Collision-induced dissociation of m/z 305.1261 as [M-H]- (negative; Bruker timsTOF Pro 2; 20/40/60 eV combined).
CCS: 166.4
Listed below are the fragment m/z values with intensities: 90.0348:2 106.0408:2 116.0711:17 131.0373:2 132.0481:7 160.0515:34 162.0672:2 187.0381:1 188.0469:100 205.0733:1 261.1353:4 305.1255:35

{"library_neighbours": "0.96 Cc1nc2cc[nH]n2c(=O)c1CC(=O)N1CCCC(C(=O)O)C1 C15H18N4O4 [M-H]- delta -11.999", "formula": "C14H18N4O4", "smiles": "Cc1[nH]c2ccnn2c(=O)c1CC(=O)NC(C(=O)O)C(C)C"}
